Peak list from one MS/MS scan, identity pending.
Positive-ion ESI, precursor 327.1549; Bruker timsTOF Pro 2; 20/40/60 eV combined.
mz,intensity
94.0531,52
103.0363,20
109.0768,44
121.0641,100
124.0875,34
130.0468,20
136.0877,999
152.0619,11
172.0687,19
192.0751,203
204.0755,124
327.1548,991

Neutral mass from [M+H]+: 327.1549 - 1.0073 = 326.1476 Da.
Taking C14H17F3N6 from the 44 candidates at 10 ppm (+2.9 ppm error, RDBE 8).
Assigned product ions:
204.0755 C8H9F3N3+, loss of C6H9N3
192.0751 C7H9F3N3+, loss of C7H9N3
136.0877 C7H10N3+, loss of C7H8F3N3
124.0875 C6H10N3+, loss of C8H8F3N3
109.0768 C6H9N2+, loss of C8H9F3N4
Formula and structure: C14H17F3N6; n1nc(CNc2cc(CC)ncn2)n2c1CC(C(F)(F)F)CC2
